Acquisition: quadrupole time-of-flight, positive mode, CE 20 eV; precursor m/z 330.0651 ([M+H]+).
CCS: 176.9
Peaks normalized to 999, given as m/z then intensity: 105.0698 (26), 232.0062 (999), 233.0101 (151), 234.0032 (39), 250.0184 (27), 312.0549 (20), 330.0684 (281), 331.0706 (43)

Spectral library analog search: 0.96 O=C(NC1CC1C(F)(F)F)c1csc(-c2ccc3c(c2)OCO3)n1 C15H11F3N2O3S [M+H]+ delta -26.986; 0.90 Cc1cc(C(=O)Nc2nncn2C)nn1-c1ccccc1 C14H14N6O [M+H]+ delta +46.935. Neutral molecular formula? C14H11N5O3S. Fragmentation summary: 232.0062 C11H6NO3S+. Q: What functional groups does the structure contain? amide, benzene ring, thiazole. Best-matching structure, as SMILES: c1(-c2nc(C(=O)Nc3ncn(C)n3)cs2)ccc2c(c1)OCO2.
